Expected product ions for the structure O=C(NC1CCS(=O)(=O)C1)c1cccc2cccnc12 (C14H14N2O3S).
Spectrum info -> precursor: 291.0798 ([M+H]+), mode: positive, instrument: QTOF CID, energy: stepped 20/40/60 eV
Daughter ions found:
DOMINANT, above 30% of base peak | 128.050 [C9H6N+],156.045 [C10H6NO+],291.080 [C14H15N2O3S+]
INTERMEDIATE, 5-30% | 101.039,155.061 [C10H7N2+]
MINOR, below 5% | 77.040 [C6H5+]
